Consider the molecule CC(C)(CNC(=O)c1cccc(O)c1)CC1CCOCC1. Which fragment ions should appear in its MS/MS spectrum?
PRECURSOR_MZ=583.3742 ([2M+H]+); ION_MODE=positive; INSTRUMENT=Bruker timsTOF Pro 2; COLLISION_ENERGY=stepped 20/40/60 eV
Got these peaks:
idx	mz	Intensity %
1	93.034	3
2	121.029	54
3	137.133	4
4	138.056	7
5	274.178	3
6	292.191	100
Collision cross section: 243.8
